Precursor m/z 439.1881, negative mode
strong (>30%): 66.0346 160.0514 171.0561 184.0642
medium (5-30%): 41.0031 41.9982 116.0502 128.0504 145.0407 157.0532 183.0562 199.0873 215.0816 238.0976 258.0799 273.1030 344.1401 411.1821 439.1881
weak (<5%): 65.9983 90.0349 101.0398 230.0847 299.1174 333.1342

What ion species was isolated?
[M-H]-
Monoisotopic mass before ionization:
440.1961
Composition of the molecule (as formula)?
C25H24N6O2
Top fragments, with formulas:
184.0642 C11H8N2O-, 171.0561 C10H7N2O-, 160.0514 C8H6N3O-, 128.0504 C9H6N-, 66.0346 C4H4N-
Structurally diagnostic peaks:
41.9982 = cyanate
Which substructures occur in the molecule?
amide; methoxy; benzene ring; indole
Can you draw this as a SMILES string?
COc1ccc2[nH]cc(CCNC(=O)c3nnn(Cc4ccccc4)c3-n3cccc3)c2c1
Instrument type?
Orbitrap ID-X, MSn scans merged into one pseudo-MS2
Energy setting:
NCE 20/30/40/60 merged
